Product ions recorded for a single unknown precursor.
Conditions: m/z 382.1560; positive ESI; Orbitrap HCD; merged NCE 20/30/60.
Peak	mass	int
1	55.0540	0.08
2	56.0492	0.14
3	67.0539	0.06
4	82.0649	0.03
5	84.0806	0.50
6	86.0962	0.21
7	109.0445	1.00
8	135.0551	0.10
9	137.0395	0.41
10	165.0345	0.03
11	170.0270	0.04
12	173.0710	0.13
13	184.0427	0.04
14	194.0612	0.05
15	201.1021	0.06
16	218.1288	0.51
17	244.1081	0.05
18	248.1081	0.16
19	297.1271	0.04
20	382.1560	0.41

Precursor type [M+H]+; M(neutral) = 382.1560 - 1.0073 = 381.1487 Da.
Accurate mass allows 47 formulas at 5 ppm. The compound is C21H20FN3O3 (-0.4 ppm, 13 rings plus double bonds).
The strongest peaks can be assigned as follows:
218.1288 C12H16N3O+, loss of C9H5FO2
137.0395 C8H6FO+, loss of C13H15N3O2
109.0445 C7H6F+, loss of C14H15N3O3; fluorobenzyl
86.0962 C5H12N+, loss of C16H9FN2O3
84.0806 C5H10N+, loss of C16H11FN2O3; tetrahydropyridinium (piperidine type)
Likely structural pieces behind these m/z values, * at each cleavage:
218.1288 *N1CCC(n2c(=O)[nH]c3ccccc32)CC1
137.0395 *C1Cc2cc(F)ccc2O1
109.0445 *Cc1cc(F)ccc1*
86.0962 *C1CCN(*)CC1
So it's O=C(C1Cc2cc(F)ccc2O1)N1CCC(n2c(=O)[nH]c3ccccc32)CC1, which fits C21H20FN3O3.
